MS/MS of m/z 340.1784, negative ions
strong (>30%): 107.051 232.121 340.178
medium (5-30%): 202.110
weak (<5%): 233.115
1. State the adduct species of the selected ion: [M-H]-
2. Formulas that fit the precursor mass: C18H23N5O2 (+1.5 ppm), C18H31NOS2 (+2.8 ppm), C13H23F4N5O (+5.3 ppm), C15H27N5O2S (-8.4 ppm), C16H33Cl2NO2 (-9.3 ppm); 33 CHNOPSFCl formulas within 10 ppm
3. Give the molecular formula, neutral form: C18H23N5O2
4. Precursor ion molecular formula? C18H22N5O2-
5. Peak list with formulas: 232.121 C11H14N5O-; 202.110 C10H12N5-; 107.051 C7H7O-
6. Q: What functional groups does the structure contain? alcohol; benzene ring; pyrimidine
7. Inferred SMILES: Cc1cccc(OCC(O)CNc2cc(C(C)C)nc3ncnn23)c1
8. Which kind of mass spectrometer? Bruker timsTOF Pro 2
9. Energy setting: 20 eV
10. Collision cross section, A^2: 191.0
